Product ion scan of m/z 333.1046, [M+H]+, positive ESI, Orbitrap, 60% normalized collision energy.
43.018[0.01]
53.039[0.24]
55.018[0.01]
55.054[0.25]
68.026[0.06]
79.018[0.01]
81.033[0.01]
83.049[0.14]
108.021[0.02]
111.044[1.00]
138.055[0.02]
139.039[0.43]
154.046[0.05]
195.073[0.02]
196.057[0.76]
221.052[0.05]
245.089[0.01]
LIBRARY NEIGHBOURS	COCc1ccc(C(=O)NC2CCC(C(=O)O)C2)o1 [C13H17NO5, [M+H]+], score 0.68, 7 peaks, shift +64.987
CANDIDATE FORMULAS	C17H14F2N2O3 (+0.2 ppm), C11H16N4O8 (+1.5 ppm), C13H26Cl2O3S (-1.9 ppm), C9H18F2N4O5S (+2.2 ppm); 42 CHNOPSFCl formulas within 5 ppm
FORMULA	C17H14F2N2O3
FRAGMENTS	221.052 C11H7F2N2O+; 139.039 C7H7O3+; 111.044 C6H7O2+; 83.049 C5H7O+; 68.026 C4H4O+; 55.054 C4H7+; 53.039 C4H5+
CLASS	Quinolines and derivatives / Haloquinolines
GROUPS	amide, methoxy, benzene ring, pyridine, furan, aryl fluoride
SMILES	c1(NC(=O)c2ccc(COC)o2)cc(C)nc2c(F)cc(F)cc12
